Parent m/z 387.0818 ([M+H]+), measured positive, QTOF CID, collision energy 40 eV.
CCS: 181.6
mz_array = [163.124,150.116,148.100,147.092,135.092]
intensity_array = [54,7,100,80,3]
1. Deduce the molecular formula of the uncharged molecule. C18H19BrN4O
2. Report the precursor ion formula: C18H20BrN4O+
3. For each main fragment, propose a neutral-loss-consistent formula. 163.124 C10H15N2+; 150.116 C9H14N2+; 148.100 C9H12N2+; 147.092 C9H11N2+; 135.092 C8H11N2+
4. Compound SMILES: CN(C)c1ccccc1N(C)Cc1nnc(-c2ccccc2Br)o1
